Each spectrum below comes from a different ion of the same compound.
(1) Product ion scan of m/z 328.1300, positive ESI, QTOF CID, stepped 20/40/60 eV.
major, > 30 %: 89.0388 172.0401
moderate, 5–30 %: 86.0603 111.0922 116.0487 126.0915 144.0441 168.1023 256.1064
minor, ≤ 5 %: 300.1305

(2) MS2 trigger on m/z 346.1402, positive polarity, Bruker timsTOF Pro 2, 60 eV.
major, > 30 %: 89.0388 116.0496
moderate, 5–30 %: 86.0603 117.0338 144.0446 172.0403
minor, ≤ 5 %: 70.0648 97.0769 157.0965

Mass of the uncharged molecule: 345.1333 from 328.1300 as [M+H-H2O]+, 345.1329 from 346.1402 as [M+H]+.
Predicted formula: C17H19N3O5. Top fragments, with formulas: from the [M+H]+ precursor, 172.0403 C10H6NO2+; 144.0446 C9H6NO+; 116.0496 C8H6N+; 89.0388 C7H5+; 86.0603 C4H8NO+. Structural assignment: CC(=O)NCCN(C(=O)c1ccc(-c2cnco2)cc1)C(C)C(=O)O. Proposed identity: 2-[N-(2-acetamidoethyl)-1-[4-(1,3-oxazol-5-yl)phenyl]formamido]propanoic acid.
